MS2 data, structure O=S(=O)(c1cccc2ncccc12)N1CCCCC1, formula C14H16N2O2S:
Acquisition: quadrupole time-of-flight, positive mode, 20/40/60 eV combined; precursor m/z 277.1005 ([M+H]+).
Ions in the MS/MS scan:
77.0388 4 C6H5+
84.0811 18 C5H10N+
102.0470 12
128.0501 9 C9H6N+
129.0582 100 C9H7N+
146.0610 8
194.0275 6 C9H8NO2S+
277.1009 96 C14H17N2O2S+
CCS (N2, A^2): 162.1
